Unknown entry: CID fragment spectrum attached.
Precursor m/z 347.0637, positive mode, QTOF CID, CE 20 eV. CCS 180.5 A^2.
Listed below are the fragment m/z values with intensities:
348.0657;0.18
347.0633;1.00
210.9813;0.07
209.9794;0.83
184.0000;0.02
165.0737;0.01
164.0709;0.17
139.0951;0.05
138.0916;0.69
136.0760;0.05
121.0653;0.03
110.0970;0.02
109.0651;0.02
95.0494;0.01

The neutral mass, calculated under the [M+H]+ assumption, is 347.0637 - 1.0073 = 346.0564 Da.
formula_candidates=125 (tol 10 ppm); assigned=C15H14N4O2S2; error=+1.8 ppm; rdbe=11
So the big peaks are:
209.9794 C7H4N3OS2+, loss of C8H11NO
164.0709 C9H10NO2+, loss of C6H5N3S2
138.0916 C8H12NO+, loss of C7H3N3OS2
136.0760 C8H10NO+, loss of C7H5N3OS2
121.0653 C8H9O+, loss of C7H6N4OS2
Our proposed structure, O=C(Nc1nnc(-c2ccsc2)s1)N1CCCc2occc2C1, matches the formula C15H14N4O2S2.
